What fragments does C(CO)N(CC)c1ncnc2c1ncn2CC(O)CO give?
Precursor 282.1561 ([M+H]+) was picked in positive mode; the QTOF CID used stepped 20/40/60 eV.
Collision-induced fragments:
- Less abundant, 5 to 30%: 119.036 [C5H3N4+] / 135.067 [C6H7N4+] / 136.063 [C5H6N5+] / 164.094 [C7H10N5+] / 190.109 [C9H12N5+] / 208.119 [C9H14N5O+] / 236.114 [C10H14N5O2+] / 264.146 [C12H18N5O2+]
- Abundant, over 30%: 162.078 [C7H8N5+] / 282.156 [C12H20N5O3+]
CCS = 163.9
